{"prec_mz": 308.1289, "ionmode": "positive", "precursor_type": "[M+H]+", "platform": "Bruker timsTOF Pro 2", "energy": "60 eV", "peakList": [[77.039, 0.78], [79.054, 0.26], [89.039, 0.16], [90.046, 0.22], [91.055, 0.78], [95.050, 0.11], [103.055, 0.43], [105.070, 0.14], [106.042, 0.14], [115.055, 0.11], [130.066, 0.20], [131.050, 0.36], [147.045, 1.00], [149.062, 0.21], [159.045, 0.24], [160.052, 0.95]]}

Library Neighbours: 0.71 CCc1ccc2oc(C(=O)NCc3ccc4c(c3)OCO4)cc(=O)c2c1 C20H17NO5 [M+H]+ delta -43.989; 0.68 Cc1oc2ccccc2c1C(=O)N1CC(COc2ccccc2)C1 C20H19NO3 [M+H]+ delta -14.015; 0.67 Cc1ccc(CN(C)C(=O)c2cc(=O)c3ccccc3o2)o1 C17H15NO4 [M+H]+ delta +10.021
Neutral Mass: 307.1208
Candidate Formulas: C7H20F2N5O4P (-1.5 ppm), C19H17NO3 (+2.5 ppm), C9H15F2N7O3 (+3.8 ppm), C14H15F2N5O (-9.3 ppm); 36 CHNOPSFCl formulas within 10 ppm
Formula: C19H17NO3
Precursor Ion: C19H18NO3+
Fragments: 160.052 C10H8O2+; 147.045 C9H7O2+; 103.055 C8H7+; 91.055 C7H7+; 77.039 C6H5+
Smiles: CCc1ccc2oc(C(=O)Nc3ccccc3C)cc(=O)c2c1
Name: 6-ethyl-N-(2-methylphenyl)-4-oxo-4H-chromene-2-carboxamide
